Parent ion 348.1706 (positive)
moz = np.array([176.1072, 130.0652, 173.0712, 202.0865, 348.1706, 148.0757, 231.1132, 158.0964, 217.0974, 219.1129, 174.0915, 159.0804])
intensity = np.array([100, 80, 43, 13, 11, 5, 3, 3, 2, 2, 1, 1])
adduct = [M+H]+
candidate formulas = C21H21N3O2 (-0.2 ppm), C11H27F2N5OS2 (+2.3 ppm), C16H21F4N3O (+3.6 ppm); 24 CHNOPSFCl formulas within 5 ppm
formula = C21H21N3O2
precursor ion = C21H22N3O2+
fragments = 176.1072 C11H14NO+; 173.0712 C10H9N2O+; 130.0652 C9H8N+
smiles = O=C(NCc1cccc2cc[nH]c12)N1CCC2(C1)OCc1ccccc12
name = N-[(1H-indol-7-yl)methyl]-3H-spiro[2-benzofuran-1,3'-pyrrolidine]-1'-carboxamide
instrument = Orbitrap ID-X
collision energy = 20% (normalized)
